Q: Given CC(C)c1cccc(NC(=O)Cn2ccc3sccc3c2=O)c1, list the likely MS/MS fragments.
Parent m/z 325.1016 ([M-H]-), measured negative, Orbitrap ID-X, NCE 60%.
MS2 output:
strong (>30%): 150.0006
medium (5-30%): 164.0161 131.0368 130.0287 56.9797 41.9979
